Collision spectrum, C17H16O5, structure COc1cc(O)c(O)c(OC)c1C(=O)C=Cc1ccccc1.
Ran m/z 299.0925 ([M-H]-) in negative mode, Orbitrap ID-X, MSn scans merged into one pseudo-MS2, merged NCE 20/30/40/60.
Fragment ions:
M/Z & Rel. Int. & label \\
65.0031 & 736 &  \\
136.9879 & 558 &  \\
171.0451 & 115 & C11H7O2- \\
181.0657 & 181 &  \\
241.0497 & 999 & C14H9O4- \\
269.0443 & 599 & C15H9O5- \\
284.0672 & 234 & C16H12O5- \\
299.0910 & 162 & C17H15O5- \\
